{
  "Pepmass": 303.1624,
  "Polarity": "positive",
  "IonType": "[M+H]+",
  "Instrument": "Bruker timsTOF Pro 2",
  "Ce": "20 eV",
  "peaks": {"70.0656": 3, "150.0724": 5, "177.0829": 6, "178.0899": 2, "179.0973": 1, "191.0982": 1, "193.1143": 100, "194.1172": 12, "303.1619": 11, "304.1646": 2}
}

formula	C16H19FN4O
smiles	Fc1ccccc1N1CCN(Cc2noc(C3CC3)n2)CC1
